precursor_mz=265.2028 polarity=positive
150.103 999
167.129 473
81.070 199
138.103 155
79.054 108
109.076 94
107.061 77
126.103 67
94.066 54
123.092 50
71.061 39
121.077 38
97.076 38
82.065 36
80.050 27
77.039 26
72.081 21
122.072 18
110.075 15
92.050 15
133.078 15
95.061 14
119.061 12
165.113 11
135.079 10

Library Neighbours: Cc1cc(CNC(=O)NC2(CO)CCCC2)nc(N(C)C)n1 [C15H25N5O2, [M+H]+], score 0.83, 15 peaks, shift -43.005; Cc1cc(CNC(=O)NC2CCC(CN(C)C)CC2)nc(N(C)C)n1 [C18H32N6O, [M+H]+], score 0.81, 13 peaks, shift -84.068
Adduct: [M+H]+
Candidate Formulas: C14H24N4O (+1.9 ppm), C13H29ClN2O (-5.0 ppm), C13H28O5 (+7.0 ppm); 6 CHNOPSFCl formulas within 10 ppm
Formula: C14H24N4O
Smiles: Cc1cc(CNC2(CO)CCCC2)nc(N(C)C)n1
Instrument: Bruker timsTOF Pro 2
Collision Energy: 40 eV
Ccs: 163.9
